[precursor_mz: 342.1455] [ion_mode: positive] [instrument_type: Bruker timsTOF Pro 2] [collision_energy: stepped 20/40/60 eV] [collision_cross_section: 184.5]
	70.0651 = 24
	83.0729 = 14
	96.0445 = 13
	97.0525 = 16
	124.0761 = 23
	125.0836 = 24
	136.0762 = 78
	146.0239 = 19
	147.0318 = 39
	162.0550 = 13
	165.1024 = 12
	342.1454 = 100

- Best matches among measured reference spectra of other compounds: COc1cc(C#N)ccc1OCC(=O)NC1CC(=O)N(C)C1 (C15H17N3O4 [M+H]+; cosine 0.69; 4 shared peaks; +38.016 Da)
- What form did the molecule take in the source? [M+H]+
- Empirical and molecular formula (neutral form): C18H19N3O4
- Determine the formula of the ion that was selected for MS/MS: C18H20N3O4+
- Assign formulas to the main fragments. 147.0318 C8H5NO2+, 136.0762 C8H10NO+, 125.0836 C7H11NO+, 124.0761 C7H10NO+, 70.0651 C4H8N+
- Notable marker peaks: 70.0651 = pyrrolinium (proline/pyrrolidine immonium)
- Candidate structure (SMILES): COc1cc(C#N)ccc1OCC(=O)N1CCCC1c1cc(C)no1
